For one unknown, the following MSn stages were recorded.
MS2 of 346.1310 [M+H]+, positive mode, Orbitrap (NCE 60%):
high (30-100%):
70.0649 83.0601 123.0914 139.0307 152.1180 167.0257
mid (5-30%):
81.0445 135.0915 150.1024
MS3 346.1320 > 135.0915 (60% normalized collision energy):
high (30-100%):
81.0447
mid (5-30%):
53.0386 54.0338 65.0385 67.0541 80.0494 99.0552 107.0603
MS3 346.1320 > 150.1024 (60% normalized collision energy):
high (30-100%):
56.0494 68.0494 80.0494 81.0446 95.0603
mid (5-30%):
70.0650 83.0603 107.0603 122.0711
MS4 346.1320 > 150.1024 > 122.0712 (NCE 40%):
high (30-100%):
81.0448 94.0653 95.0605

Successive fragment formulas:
C18H21ClN3O2+ -(C10H10ClNO2)-> C8H11N2+
C18H21ClN3O2+ -(C10H9ClO2)-> C8H12N3+ -(C2H4)-> C6H8N3+
Which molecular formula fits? C18H20ClN3O2
Q: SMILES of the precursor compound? O=C(Cc1cc(Cl)cc2c1OCC2)N1CCCC(c2ccn[nH]2)C1
